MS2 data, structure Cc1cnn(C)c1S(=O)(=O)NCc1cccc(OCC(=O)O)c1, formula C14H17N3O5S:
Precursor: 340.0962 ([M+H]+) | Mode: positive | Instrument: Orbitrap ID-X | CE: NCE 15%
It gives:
mid, 5-30%: m/z 97.0760; 165.0548; 294.0914
high, >30%: m/z 340.0964
